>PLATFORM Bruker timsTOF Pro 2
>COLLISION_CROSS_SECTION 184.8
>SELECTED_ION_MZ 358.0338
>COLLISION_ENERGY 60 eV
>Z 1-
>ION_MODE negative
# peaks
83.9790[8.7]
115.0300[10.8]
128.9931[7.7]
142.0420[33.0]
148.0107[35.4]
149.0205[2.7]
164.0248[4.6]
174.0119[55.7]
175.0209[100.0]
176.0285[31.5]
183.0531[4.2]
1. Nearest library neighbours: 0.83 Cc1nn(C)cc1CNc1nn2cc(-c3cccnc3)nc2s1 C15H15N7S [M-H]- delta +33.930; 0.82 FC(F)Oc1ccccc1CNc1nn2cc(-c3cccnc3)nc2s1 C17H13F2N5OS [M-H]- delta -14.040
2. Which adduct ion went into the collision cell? [M-H]-
3. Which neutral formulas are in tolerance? C16H11ClFN5S (+0.8 ppm), C13H14NO9P (+1.3 ppm), C11H16F2NO6PS (+1.9 ppm), C11H15ClFNO9 (-2.4 ppm), C9H15F5NO4PS (+8.7 ppm); 132 CHNOPSFCl formulas within 10 ppm
4. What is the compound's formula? C16H11ClFN5S
5. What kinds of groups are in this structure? benzene ring, pyridine, imidazole, aryl fluoride, aryl chloride
6. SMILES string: Fc1cccc(Cl)c1CNc1nn2cc(-c3cccnc3)nc2s1
7. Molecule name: N-[(2-chloro-6-fluorophenyl)methyl]-6-(pyridin-3-yl)imidazo[2,1-b][1,3,4]thiadiazol-2-amine
